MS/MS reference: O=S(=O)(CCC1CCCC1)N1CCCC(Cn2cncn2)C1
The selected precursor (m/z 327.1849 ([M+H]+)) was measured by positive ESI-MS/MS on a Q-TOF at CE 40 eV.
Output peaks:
98.0969=1.00, 97.1014=0.40, 204.1052=0.35, 162.0583=0.34, 97.0888=0.19, 95.0861=0.14, 69.0704=0.13, 96.0811=0.13, 258.1525=0.12, 167.1296=0.12, 327.1853=0.09, 70.0408=0.07
